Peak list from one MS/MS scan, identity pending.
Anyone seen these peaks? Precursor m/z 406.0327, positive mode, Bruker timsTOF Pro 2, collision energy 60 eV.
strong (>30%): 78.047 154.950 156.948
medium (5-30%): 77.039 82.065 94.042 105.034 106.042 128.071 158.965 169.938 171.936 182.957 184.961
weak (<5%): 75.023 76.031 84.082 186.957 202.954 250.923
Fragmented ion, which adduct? [M+H]+. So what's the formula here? C15H20BrNO5S. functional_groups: ester, methoxy, sulfonamide, benzene ring, piperidine, aryl bromide. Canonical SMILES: CCOC(=O)C1CCN(S(=O)(=O)c2cc(Br)ccc2OC)CC1.
